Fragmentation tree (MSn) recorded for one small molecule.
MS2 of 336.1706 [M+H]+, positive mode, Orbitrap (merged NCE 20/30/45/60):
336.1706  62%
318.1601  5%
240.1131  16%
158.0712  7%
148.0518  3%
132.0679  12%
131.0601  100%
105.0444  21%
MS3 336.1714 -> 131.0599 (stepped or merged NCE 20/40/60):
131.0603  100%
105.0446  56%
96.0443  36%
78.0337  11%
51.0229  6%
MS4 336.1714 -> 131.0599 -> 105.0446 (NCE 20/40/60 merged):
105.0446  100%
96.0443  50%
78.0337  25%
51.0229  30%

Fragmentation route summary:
C20H22N3O2+ -(C12H15NO2)-> C8H7N2+ -(C2H2)-> C6H5N2+
formula: C20H21N3O2
smiles: c1ccn2cc(COc3cccc(NC(=O)C4CCCC4)c3)nc2c1
